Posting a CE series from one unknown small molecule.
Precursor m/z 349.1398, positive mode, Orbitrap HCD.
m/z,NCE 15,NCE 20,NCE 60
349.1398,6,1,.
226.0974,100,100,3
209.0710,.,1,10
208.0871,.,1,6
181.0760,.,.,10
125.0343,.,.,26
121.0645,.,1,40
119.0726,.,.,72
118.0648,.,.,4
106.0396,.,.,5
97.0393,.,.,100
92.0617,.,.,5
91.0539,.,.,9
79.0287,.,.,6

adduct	[M+H]+
formula	C18H16N6O2
smiles	O=C(NCc1cccc(CNC(=O)c2cnccn2)c1)c1cnccn1
